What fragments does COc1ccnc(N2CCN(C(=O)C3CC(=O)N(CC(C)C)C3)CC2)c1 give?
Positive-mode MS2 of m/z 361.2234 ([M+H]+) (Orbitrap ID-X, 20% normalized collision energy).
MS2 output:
361.2234(100),
276.1348(22),
86.0963(4),
194.1290(4),
177.1026(3)
